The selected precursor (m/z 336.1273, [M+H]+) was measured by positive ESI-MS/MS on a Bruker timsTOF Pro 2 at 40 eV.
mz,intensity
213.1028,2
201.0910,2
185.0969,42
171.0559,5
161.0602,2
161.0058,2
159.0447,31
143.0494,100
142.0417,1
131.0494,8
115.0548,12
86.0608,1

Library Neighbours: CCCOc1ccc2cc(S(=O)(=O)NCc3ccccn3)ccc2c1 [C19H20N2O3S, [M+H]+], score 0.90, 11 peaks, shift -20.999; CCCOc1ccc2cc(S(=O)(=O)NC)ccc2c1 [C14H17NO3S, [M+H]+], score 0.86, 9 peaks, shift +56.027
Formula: C17H21NO4S
Rdbe: 8
Smiles: CCCOc1ccc2cc(S(=O)(=O)N3CCOCC3)ccc2c1
